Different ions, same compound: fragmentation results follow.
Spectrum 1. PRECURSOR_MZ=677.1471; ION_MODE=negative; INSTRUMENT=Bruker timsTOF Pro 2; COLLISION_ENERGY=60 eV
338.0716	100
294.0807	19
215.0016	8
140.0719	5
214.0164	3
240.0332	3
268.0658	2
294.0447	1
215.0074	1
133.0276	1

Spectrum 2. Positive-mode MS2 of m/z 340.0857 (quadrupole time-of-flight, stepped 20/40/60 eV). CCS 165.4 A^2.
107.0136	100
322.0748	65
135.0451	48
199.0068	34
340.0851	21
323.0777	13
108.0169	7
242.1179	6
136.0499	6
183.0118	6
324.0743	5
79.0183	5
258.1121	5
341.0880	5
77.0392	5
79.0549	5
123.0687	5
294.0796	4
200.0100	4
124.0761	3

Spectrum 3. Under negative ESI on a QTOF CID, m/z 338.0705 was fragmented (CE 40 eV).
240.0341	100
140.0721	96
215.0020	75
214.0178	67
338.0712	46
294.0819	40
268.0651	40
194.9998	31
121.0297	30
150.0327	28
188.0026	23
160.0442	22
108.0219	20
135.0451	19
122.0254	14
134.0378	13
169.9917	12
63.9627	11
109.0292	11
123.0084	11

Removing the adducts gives 339.0772 from 677.1471 as [2M-H]-; 339.0784 from 340.0857 as [M+H]+; 339.0778 from 338.0705 as [M-H]-.
1. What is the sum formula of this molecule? C15H17NO6S
2. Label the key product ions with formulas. from the [2M-H]- precursor, 338.0716 C15H16NO6S-; 294.0807 C14H16NO4S-; 214.0164 C8H8NO4S-; 140.0719 C7H10NO2-
3. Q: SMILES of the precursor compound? C12CCC(CC1C(=O)O)N2S(=O)(=O)c1cccc2c1OCCO2
